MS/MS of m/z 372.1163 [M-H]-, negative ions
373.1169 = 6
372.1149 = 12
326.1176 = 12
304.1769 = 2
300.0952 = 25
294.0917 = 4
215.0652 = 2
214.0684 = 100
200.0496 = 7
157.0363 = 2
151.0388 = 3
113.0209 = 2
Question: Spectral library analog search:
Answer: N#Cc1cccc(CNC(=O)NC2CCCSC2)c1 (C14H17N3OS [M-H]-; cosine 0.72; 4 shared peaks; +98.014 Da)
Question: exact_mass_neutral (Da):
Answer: 373.1238
Question: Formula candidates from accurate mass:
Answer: C19H17F2N3O3 (-0.6 ppm), C20H21FNO3P (-2.0 ppm), C14H21ClFN7S (-4.3 ppm), C19H20FN3O2S (-6.6 ppm), C15H21F2N5S2 (+7.9 ppm); 103 CHNOPSFCl formulas within 10 ppm
Question: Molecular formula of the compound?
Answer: C19H17F2N3O3
Question: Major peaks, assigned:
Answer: 300.0952 C16H12F2N3O-; 214.0684 C10H10F2NO2-
Question: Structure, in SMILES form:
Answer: O=C(O)CCN(Cc1cccc(F)c1F)C(=O)Cc1c[nH]c2ncccc12
Question: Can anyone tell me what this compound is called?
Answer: 3-{N-[(2,3-difluorophenyl)methyl]-2-{1H-pyrrolo[2,3-b]pyridin-3-yl}acetamido}propanoic acid
Question: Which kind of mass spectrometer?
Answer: Bruker timsTOF Pro 2
Question: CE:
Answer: 20 eV
Question: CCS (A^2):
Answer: 189.3
